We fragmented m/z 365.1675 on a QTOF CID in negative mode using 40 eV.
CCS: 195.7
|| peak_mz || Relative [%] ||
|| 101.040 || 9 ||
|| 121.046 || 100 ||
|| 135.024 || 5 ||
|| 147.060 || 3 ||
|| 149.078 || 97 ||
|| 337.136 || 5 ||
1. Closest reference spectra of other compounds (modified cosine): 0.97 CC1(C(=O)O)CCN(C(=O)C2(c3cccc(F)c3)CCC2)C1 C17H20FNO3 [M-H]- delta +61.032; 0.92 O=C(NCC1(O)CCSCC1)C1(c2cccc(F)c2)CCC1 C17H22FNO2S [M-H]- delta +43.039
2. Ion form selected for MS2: [M-H]-
3. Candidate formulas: C22H23FN2O2 (+1.1 ppm), C16H29Cl2FN4 (-1.5 ppm), C12H21F3N8O2 (+2.2 ppm), C22H26N2OS (-4.9 ppm), C18H29ClF2O3 (-7.0 ppm); 64 CHNOPSFCl formulas within 10 ppm
4. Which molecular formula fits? C22H23FN2O2
5. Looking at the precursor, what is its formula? C22H22FN2O2-
6. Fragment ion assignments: 337.136 C20H18FN2O2-; 149.078 C10H10F-; 147.060 C10H8F-; 121.046 C8H6F-; 101.040 C8H5-
7. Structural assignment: c1(F)cccc(C2(C(=O)Nc3cccc(CN4CCCC4=O)c3)CCC2)c1
